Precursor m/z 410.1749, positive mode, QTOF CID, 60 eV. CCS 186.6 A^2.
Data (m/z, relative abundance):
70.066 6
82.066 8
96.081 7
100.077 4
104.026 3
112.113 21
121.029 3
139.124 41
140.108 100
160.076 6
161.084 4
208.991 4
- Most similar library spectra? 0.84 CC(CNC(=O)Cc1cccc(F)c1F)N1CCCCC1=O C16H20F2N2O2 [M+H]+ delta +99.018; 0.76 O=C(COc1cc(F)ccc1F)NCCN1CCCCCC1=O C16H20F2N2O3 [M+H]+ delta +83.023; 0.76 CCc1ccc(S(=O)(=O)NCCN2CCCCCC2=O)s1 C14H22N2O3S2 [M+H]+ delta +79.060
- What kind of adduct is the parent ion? [M+H]+
- Formula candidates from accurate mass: C19H27N3O5S (+1.2 ppm), C10H26F3N9OS2 (+5.5 ppm), C14H23ClF3N9 (-10.0 ppm); 123 CHNOPSFCl formulas within 10 ppm
- Deduce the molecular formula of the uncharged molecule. C19H27N3O5S
- Which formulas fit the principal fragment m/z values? 140.108 C8H14NO+, 139.124 C8H15N2+, 112.113 C7H14N+
- What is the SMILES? c1cc(C(=O)NCC(C)N2CCCCC2=O)ccc1S(=O)(=O)CC(=O)N(C)C
